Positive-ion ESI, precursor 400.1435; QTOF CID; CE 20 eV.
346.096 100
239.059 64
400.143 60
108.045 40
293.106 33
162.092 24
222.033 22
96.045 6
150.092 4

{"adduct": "[M+H]+", "formula": "C21H22ClN3O3", "precursor_ion": "C21H23ClN3O3+", "fragments": "346.096 C17H17ClN3O3+, 239.059 C11H12ClN2O2+, 108.045 C6H6NO+", "smiles": "O=C(NCc1ccc(OCC2CC2)nc1)c1cc(N2CCCC2=O)ccc1Cl"}
